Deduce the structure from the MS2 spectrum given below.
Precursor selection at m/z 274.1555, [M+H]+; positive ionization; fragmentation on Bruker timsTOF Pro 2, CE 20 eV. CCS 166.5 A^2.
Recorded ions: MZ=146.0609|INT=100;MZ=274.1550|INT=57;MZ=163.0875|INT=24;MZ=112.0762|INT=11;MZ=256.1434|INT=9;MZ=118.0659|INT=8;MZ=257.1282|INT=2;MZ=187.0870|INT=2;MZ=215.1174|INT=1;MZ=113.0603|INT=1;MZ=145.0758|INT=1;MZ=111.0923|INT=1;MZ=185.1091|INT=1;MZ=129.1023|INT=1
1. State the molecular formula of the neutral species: C15H19N3O2
2. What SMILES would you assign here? N1C(=O)CCC(NC(=O)c2cccnc2C2CC2)C1C
